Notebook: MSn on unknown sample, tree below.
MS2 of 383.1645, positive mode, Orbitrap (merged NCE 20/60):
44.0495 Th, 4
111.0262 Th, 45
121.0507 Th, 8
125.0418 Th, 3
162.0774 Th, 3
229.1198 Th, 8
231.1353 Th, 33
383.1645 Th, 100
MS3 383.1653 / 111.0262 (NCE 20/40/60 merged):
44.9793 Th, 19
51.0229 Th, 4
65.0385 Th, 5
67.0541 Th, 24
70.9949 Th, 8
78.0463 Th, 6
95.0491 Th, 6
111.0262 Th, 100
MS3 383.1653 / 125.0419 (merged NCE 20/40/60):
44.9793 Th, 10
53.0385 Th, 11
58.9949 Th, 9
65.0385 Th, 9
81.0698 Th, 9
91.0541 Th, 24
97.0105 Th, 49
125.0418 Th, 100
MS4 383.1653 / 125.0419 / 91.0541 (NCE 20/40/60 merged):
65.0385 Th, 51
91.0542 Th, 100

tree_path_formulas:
C19H23N6OS+, minus C13H16N6O gives C6H7S+
C19H23N6OS+, minus C12H14N6O gives C7H9S+, minus H2S gives C7H7+
Adduct	[M+H]+
Formula	C19H22N6OS
Smiles	Cc1ccsc1CCC(=O)N1CC2CN(c3ccc4nncn4n3)CC2C1
